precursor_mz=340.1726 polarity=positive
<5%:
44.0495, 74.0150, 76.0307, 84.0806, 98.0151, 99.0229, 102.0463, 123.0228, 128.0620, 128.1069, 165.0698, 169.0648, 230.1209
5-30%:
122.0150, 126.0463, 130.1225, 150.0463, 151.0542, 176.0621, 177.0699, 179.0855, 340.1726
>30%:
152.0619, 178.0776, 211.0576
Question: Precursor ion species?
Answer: [M+H]+
Question: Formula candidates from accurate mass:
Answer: C13H21N7O4 (-0.5 ppm), C21H25NOS (-1.1 ppm), C16H25F4NS (+2.8 ppm); 15 CHNOPSFCl formulas within 5 ppm
Question: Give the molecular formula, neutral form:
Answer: C21H25NOS
Question: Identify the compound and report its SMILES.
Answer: CN1CCCC(OC2c3ccccc3CSc3ccccc32)CC1
Question: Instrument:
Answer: Orbitrap ID-X, MSn scans merged into one pseudo-MS2
Question: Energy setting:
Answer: merged NCE 20/40/45/60
